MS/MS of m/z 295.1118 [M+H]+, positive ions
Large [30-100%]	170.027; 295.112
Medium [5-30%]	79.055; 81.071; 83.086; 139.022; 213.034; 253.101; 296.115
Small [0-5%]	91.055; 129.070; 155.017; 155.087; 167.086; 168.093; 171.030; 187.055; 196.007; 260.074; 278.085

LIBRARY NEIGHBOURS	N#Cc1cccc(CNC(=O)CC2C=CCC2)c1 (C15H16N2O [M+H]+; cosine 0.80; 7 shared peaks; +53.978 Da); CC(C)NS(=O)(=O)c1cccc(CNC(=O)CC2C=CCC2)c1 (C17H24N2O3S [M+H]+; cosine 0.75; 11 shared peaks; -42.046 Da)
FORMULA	C14H18N2O3S
GROUPS	amide; sulfonamide; benzene ring
SMILES	NS(=O)(=O)c1cccc(CNC(=O)CC2C=CCC2)c1
NAME	2-(cyclopent-2-en-1-yl)-N-[(3-sulfamoylphenyl)methyl]acetamide
INSTRUMENT	Bruker timsTOF Pro 2
COLLISION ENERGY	20 eV
CCS	168.3
